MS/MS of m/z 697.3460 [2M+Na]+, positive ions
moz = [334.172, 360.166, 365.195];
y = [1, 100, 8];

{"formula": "C20H23N3O2", "precursor_ion": "C40H46N6NaO4+", "instrument": "Bruker timsTOF Pro 2", "collision_energy": "40 eV", "ccs": "246.3"}
